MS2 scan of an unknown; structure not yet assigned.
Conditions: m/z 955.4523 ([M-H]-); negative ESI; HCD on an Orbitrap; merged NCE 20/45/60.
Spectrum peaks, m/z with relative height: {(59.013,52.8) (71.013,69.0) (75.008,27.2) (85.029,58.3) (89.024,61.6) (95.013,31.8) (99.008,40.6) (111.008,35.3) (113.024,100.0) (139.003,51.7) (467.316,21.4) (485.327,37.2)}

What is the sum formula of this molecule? C47H72O20. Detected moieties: carboxylic acid, ester, aldehyde, alcohol, glycoside. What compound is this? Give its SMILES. CC1(C)CCC2(C(=O)OC3OC(CO)C(O)C(O)C3O)CCC3(C)C(=CCC4C5(C)CC(O)C(OC6OC(C(=O)O)C(O)C(OC7OCC(O)C(O)C7O)C6O)C(C)(C=O)C5CCC43C)C2C1. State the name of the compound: Celosin H.
